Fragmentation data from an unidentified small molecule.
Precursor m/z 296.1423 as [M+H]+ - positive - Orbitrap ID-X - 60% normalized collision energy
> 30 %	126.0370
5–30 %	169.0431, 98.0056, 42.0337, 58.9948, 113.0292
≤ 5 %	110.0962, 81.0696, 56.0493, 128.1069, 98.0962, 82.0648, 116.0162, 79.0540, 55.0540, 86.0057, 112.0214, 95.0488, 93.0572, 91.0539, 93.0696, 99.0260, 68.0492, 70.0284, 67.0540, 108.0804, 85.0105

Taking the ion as [M+H]+, the neutral mass is 296.1423 - 1.0073 = 295.1350 Da.
Candidate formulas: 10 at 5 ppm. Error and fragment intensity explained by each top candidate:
C14H21N3O2S -1.4 ppm, 100%
C9H22ClN7S +1.5 ppm, 96%
C16H22ClNO2 +3.8 ppm, 20%
C15H22NO3P +4.4 ppm, 20%
m/z 128.1069 cannot arise from C9H22ClN7S, but from C14H21N3O2S it is readily C7H14NO+.
Note: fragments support C14H21N3O2S best. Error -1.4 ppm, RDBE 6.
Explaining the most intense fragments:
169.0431 C7H9N2OS+, loss of C7H13NO
126.0370 C6H8NS+, loss of C8H14N2O2
113.0292 C5H7NS+, loss of C9H15N2O2
110.0962 C7H12N+, loss of C7H10N2O2S
98.0056 C4H4NS+, loss of C10H18N2O2
81.0696 C6H9+, loss of C8H13N3O2S
42.0337 C2H4N+, loss of C12H18N2O2S
The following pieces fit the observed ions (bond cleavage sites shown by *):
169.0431 *C(=O)NCC(C)c1nccs1
126.0370 *CC(C)c1nccs1
113.0292 *C(C)c1nccs1
98.0056 *C(*)c1nccs1
So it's CC(CNC(=O)N1CCC2(CCO2)CC1)c1nccs1, which fits C14H21N3O2S.
